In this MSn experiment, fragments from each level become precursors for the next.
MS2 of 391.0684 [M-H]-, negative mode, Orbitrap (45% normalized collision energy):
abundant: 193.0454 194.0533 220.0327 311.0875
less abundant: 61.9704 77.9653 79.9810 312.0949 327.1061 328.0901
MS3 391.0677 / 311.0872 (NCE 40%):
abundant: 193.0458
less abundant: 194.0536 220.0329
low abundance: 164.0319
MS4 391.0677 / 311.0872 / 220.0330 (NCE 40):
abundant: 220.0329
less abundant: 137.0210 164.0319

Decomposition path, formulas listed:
C17H13F2N4O3S-, minus H2NO2S gives C17H11F2N3O-, minus C7H7 gives C10H4F2N3O-
formula	C17H14F2N4O3S
smiles	NS(=O)(=O)Cc1ccc(C(=O)Nc2cc(-c3cc(F)cc(F)c3)[nH]n2)cc1
